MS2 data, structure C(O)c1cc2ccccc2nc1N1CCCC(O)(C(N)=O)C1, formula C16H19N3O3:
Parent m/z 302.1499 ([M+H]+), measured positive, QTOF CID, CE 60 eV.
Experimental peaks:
5-30%	140.0499 [C10H6N+], 169.0767 [C11H9N2+], 171.0918 [C11H11N2+], 181.0764 [C12H9N2+], 182.0833, 183.0905 [C12H11N2+], 185.1070 [C12H13N2+], 195.0918 [C13H11N2+], 197.1064 [C13H13N2+]
30-100%	115.0546, 116.0517, 142.0656 [C10H8N+]
CCS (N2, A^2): 166.4
